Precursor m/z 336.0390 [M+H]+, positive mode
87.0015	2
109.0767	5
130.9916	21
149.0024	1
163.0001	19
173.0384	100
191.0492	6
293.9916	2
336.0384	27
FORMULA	C12H12ClF2N3O2S
PRECURSOR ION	C12H13ClF2N3O2S+
RDBE	7
SMILES	Fc1cc(NS(=O)(=O)c2cn(C(C)C)cn2)c(Cl)cc1F
INSTRUMENT	Bruker timsTOF Pro 2
COLLISION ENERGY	20/40/60 eV combined
